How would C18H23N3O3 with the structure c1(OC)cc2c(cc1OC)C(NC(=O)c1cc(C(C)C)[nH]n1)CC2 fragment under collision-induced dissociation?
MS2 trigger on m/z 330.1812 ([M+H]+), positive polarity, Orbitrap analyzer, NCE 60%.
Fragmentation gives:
91.0540 / 8%
103.0540 / 6%
117.0697 / 13%
121.0646 / 23%
131.0489 / 11%
135.0915 / 6%
145.0646 / 7%
146.0724 / 78%
147.0801 / 8%
155.0813 / 22%
162.0674 / 11%
177.0908 / 100%
